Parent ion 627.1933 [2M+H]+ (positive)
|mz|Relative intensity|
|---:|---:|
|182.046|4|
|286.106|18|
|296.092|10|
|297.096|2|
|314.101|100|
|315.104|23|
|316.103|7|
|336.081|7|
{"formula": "C15H14F3NO3", "precursor_ion": "C30H29F6N2O6+", "instrument": "Bruker timsTOF Pro 2", "collision_energy": "20/40/60 eV combined", "ccs": "224.2"}
